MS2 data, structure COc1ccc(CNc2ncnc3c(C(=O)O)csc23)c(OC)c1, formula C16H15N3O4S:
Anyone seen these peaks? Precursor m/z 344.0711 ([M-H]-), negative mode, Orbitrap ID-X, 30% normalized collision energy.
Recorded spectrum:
{"ions": [[300.0806, 100, "C15H14N3O2S-"], [300.0440, 54, "C14H10N3O3S-"], [268.0542, 47, "C14H10N3OS-"], [253.0307, 43], [252.0229, 26, "C13H6N3OS-"], [270.0335, 24, "C13H8N3O2S-"], [344.0704, 21, "C16H14N3O4S-"], [284.0492, 10, "C14H10N3O2S-"], [149.0046, 6, "C6H3N3S-"], [273.0329, 4], [254.0385, 4, "C13H8N3OS-"], [192.0558, 4], [135.0015, 4, "C6H3N2S-"]]}
